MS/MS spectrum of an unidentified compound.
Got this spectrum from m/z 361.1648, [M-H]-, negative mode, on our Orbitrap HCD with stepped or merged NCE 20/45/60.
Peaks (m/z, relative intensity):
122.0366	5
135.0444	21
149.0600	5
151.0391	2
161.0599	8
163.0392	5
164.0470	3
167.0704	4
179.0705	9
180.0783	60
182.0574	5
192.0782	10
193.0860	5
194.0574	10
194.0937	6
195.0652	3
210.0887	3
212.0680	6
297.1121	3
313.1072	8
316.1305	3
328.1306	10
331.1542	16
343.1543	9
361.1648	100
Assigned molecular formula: C20H26O6. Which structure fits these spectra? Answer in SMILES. COc1cc(CC(CO)c2cc(CCCO)cc(OC)c2O)ccc1O. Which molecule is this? Tetrahydrodehydrodiconiferyl alcohol.
